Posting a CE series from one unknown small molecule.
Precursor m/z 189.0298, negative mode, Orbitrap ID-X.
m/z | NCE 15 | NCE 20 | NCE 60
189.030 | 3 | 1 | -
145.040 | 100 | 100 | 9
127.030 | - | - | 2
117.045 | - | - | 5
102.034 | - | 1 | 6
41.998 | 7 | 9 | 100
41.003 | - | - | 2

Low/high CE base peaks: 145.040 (C8H5N2O-) / 41.998 (CNO-).
1. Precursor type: [M-H]-
2. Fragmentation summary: 145.040 C8H5N2O-; 41.998 CNO-
3. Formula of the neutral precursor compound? C9H6N2O3
4. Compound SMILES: O=C(O)c1n[nH]c(=O)c2ccccc12
